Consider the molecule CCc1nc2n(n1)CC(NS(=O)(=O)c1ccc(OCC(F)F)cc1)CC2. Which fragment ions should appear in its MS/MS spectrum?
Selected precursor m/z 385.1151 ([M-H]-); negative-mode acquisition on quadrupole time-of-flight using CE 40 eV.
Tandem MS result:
107.0369  0.129
108.0208  0.230
155.9886  0.434
163.0990  1.000
170.9992  0.260
184.0072  0.213
221.0086  0.119
228.1139  0.210
236.0195  0.488
256.1332  0.266
320.0951  0.110
385.1141  0.261
